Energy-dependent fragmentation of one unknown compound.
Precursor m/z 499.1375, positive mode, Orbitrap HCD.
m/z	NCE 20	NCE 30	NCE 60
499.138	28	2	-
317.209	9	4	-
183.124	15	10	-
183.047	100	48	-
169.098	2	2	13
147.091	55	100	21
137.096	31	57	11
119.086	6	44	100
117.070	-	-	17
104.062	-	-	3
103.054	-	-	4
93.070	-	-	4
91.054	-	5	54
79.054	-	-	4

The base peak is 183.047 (C9H11O2S+) when the collision energy is low and 119.086 (C9H11+) when it is high.
Q: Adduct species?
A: [M+H]+
Q: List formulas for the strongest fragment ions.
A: 183.047 C9H11O2S+; 119.086 C9H11+; 117.070 C9H9+
Q: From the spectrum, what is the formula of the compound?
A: C25H26N2O5S2
Q: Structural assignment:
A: Cc1cc(C)c(C)cc1S(=O)(=O)n1c(=O)n(S(=O)(=O)c2cc(C)c(C)cc2C)c2ccccc21
